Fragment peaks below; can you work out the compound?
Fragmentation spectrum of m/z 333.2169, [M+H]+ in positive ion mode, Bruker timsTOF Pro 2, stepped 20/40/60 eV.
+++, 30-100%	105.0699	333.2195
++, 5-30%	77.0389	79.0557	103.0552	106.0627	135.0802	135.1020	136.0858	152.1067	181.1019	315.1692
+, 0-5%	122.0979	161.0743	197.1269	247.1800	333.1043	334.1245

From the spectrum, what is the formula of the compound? C19H28N2O3. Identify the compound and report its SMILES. C1CN(Cc2cccc(COC)c2)CCC1C1OCCC1C(N)=O.
